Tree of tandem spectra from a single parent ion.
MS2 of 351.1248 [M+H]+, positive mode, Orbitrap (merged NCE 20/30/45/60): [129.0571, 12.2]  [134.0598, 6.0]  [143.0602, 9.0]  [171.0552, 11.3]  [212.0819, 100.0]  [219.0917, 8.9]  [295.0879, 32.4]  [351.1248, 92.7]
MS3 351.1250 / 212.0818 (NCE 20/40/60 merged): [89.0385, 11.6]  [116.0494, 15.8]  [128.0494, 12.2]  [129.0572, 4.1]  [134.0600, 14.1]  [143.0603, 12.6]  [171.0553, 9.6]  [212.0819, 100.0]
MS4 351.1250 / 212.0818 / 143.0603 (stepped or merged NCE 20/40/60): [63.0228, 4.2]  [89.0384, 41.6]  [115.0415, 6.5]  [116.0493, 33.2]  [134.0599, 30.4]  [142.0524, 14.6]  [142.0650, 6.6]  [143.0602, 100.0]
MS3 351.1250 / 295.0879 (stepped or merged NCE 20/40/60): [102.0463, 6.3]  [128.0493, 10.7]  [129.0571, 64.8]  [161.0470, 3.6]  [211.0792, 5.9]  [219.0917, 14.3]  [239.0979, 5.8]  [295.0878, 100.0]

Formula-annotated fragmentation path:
C19H16FN4O2+, minus C7H6FNO gives C12H10N3O+, minus C3H3NO gives C9H7N2+
C19H16FN4O2+, minus C2H4N2 gives C17H12FN2O2+
Formula	C19H15FN4O2
Smiles	Cc1nnc(-c2ccc3ccn(CC(=O)Nc4ccccc4F)c3c2)o1
